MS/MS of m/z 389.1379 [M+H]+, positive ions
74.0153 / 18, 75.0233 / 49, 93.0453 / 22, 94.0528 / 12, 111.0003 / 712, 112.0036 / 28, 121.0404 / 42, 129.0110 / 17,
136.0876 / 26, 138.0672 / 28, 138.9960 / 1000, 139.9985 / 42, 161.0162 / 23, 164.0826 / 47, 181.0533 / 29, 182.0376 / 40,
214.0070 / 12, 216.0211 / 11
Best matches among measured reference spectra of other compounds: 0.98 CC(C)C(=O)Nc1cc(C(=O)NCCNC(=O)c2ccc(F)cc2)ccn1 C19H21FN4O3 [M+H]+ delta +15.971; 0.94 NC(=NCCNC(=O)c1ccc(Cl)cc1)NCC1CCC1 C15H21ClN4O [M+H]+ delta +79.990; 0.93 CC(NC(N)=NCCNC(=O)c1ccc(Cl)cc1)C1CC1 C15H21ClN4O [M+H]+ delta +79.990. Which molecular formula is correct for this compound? C19H21ClN4O3. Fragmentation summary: 138.9960 C7H4ClO+; 111.0003 C6H4Cl+; 75.0233 C6H3+. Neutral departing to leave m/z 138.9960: C12H18N4O2. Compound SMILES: N(CCNC(=O)c1ccnc(NC(=O)C(C)C)c1)C(=O)c1ccc(Cl)cc1. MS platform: Bruker timsTOF Pro 2. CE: 60 eV. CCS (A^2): 200.9.
